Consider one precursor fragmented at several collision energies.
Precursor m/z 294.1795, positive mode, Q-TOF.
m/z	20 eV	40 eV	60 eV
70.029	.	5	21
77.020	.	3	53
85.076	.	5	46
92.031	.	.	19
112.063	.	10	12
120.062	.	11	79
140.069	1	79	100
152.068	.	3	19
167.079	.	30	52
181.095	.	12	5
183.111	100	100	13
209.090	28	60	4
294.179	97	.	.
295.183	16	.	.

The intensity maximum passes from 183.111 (C7H14F3N2+) at low energy to 140.069 (C5H9F3N+) at high energy.
Adduct	[M+H]+
Fragments	209.090 C8H12F3N2O+; 183.111 C7H14F3N2+; 181.095 C7H12F3N2+; 167.079 C6H10F3N2+; 152.068 C6H9F3N+; 140.069 C5H9F3N+; 120.062 C5H8F2N+; 112.063 C5H8N2O+
Formula	C13H22F3N3O
Smiles	CC(N1CCN(C(=O)NCCC2CC2)CC1)C(F)(F)F
